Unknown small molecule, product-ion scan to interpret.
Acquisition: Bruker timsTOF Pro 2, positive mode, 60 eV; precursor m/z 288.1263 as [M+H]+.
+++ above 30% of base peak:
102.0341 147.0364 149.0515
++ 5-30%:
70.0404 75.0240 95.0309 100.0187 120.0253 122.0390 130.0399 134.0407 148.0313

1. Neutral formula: C14H14FN5O
2. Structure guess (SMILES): N#Cc1ccc(N2CCC(O)(Cn3ccnn3)C2)c(F)c1
